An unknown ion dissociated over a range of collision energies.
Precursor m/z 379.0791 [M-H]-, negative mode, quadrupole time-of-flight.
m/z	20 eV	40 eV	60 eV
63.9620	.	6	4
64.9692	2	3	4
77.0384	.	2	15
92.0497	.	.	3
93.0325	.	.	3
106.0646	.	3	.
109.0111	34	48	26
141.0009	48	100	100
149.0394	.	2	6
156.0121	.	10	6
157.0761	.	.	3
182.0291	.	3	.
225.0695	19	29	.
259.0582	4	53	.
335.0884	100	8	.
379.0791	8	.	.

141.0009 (C6H5O2S-) becomes the base peak at high energy, while 335.0884 (C16H19N2O2S2-) holds that role at low energy.
Fragment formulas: 335.0884 C16H19N2O2S2-; 259.0582 C10H15N2O2S2-; 225.0695 C10H13N2O2S-; 141.0009 C6H5O2S-; 109.0111 C6H5S-; 77.0384 C6H5-. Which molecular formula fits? C17H20N2O4S2. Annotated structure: Cc1sc(C(=O)O)cc1CN1CCN(S(=O)(=O)c2ccccc2)CC1.
